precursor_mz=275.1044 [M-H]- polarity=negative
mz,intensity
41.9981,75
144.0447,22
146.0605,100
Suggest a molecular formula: C14H16N2O4. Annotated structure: O=C(O)CCCNC(=O)c1ccc2c(c1)CCC(=O)N2. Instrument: Orbitrap ID-X. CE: 60% (normalized).
